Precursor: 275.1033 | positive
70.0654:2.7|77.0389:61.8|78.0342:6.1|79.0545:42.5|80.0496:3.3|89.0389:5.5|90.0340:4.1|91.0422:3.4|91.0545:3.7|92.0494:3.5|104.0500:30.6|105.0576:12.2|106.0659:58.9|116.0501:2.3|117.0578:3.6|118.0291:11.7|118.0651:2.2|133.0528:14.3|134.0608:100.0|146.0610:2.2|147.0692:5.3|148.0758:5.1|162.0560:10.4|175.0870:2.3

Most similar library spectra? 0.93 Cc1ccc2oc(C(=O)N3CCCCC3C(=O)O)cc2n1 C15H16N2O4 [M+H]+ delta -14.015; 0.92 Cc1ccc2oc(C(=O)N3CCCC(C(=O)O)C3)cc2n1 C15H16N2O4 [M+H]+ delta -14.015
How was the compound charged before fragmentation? [M+H]+
Candidate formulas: C14H14N2O4 (+2.4 ppm), C11H21ClF2OS (-3.5 ppm), C12H19FN2S2 (-4.9 ppm); 34 CHNOPSFCl formulas within 10 ppm
Determine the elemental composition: C14H14N2O4
Peak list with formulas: 134.0608 C8H8NO+; 133.0528 C8H7NO+; 106.0659 C7H8N+; 105.0576 C7H7N+; 104.0500 C7H6N+
How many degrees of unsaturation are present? 9
Detected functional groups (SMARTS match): carboxylic acid; amide; pyridine; pyrrolidine; furan
Write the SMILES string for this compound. Cc1ccc2oc(C(=O)N3CCCC3C(=O)O)cc2n1
Which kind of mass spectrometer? Bruker timsTOF Pro 2
CE: 60 eV
Collision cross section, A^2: 163.9
